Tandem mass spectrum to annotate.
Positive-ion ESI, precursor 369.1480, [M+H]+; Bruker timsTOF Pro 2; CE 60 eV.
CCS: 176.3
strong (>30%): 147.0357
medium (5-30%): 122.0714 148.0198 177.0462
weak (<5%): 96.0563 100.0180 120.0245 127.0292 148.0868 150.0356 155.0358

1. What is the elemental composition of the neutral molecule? C18H17FN6O2
2. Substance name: 5-fluoro-3-{2-oxo-2-[4-(pyrimidin-2-yl)piperazin-1-yl]ethyl}-3,4-dihydroquinazolin-4-one
3. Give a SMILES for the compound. O=C(Cn1cnc2cccc(F)c2c1=O)N1CCN(c2ncccn2)CC1
